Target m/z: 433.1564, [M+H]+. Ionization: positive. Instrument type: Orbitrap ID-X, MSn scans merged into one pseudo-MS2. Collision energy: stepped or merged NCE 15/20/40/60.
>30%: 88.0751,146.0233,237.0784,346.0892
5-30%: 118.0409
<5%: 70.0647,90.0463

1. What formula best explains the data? C25H24N2O3S
2. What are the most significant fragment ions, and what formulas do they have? 346.0892 C21H16NO2S+; 237.0784 C15H11NO2+; 146.0233 C8H4NO2+; 118.0409 C8H6O+; 88.0751 C4H10NO+; 70.0647 C4H8N+
3. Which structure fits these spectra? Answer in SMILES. O=C(Nc1ccccc1C(=O)N1CCOCC1)c1ccc(CSc2ccccc2)cc1
